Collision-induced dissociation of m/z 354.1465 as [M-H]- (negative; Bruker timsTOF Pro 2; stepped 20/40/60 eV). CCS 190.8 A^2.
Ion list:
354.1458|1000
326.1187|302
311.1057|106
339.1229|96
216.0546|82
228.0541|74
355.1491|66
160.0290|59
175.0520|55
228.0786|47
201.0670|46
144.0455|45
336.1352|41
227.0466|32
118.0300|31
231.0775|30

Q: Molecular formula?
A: C19H21N3O4
Q: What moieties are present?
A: amide; methoxy; benzene ring
Q: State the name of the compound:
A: 2-cyclobutyl-N-[2-(cyclopropylcarbamoyl)-4-methoxyphenyl]-1,3-oxazole-4-carboxamide
Q: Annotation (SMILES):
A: o1cc(C(=O)Nc2ccc(OC)cc2C(=O)NC2CC2)nc1C1CCC1
